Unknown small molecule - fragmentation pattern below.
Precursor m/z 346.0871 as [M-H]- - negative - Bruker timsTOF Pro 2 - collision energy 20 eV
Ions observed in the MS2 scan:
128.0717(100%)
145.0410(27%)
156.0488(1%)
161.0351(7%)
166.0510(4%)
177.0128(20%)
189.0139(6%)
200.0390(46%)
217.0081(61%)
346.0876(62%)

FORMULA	C16H17N3O4S
NAME	1-{2-[(5-phenyl-1,3,4-oxadiazol-2-yl)sulfanyl]acetyl}piperidine-4-carboxylic acid
SMILES	O=C(O)C1CCN(C(=O)CSc2nnc(-c3ccccc3)o2)CC1
